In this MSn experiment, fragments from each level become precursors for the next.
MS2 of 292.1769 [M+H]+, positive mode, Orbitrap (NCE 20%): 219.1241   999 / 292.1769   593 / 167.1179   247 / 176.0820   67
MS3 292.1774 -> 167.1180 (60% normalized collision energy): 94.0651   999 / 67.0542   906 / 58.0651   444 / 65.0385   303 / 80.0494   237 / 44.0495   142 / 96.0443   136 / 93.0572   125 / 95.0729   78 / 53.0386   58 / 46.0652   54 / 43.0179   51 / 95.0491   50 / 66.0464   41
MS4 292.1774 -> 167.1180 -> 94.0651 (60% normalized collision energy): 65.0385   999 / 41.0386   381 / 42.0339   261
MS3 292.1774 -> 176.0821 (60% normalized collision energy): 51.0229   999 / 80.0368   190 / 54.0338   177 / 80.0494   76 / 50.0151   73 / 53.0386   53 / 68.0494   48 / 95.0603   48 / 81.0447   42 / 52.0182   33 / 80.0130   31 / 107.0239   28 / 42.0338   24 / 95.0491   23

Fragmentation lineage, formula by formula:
C14H22N5O2+ -(C5H7N3O)-> C9H15N2O+ -(C3H7NO)-> C6H8N+
C14H22N5O2+ -(C5H12N2O)-> C9H10N3O+
Formula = C14H21N5O2
Smiles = CN(C)C(=O)CN1CCC(NC(=O)c2ccnnc2)CC1
